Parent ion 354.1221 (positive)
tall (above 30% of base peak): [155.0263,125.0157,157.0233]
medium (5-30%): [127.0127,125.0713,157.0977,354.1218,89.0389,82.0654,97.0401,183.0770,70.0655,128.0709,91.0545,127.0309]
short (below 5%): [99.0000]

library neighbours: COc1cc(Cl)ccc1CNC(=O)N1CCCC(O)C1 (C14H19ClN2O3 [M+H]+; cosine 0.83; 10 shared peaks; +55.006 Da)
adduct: [M+H]+
neutral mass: 353.1142
formula: C16H20ClN3O4
fragments: 155.0263 C8H8ClO+, 125.0713 C6H9N2O+, 125.0157 C7H6Cl+
smiles: c1cc(Cl)cc(CNC(=O)N2CCC3(CC2)NC(=O)CO3)c1OC
instrument: Bruker timsTOF Pro 2
collision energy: stepped 20/40/60 eV
ccs: 188.5
